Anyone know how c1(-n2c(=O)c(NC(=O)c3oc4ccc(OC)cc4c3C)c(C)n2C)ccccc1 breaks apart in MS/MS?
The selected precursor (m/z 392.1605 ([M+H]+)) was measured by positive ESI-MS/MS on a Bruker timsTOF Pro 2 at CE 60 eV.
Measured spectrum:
90.047;8|103.055;7|118.042;19|133.066;82|145.066;7|161.061;7|174.032;6|189.055;100
CCS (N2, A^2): 199.1
